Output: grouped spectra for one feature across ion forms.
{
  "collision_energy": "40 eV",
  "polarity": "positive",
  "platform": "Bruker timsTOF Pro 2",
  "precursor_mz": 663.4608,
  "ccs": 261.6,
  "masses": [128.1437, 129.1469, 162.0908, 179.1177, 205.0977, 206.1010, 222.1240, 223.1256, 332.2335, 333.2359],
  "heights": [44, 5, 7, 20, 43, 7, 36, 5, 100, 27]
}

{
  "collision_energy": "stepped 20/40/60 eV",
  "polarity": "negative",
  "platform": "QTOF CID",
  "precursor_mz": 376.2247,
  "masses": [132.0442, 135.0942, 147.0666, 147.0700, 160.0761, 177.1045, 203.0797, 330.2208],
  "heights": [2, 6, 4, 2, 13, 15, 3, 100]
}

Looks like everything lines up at 331.2268 from 663.4608 as [2M+H]+; 331.2265 from 376.2247 as [M+HCOO]- neutral.
FORMULA	C19H29N3O2
FRAGMENTS	from the [2M+H]+ precursor, 332.2335 C19H30N3O2+; 222.1240 C11H16N3O2+; 205.0977 C11H13N2O2+; 179.1177 C10H15N2O+; 128.1437 C8H18N+
SMILES	N(C(C)=O)c1ccc(CCNC(=O)NC2CC(C)CC(C)C2)cc1
